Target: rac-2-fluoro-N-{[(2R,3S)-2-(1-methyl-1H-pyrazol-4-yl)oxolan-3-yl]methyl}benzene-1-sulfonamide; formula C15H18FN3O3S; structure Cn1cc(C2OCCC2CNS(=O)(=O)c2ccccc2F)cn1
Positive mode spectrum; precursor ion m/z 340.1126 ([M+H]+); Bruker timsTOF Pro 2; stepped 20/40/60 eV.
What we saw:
95.030 [54]
111.025 [7]
123.037 [10]
135.093 [11]
153.103 [62]
158.992 [99]
165.103 [12]
188.019 [100]
258.061 [17]
340.114 [18]
CCS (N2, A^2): 174.5
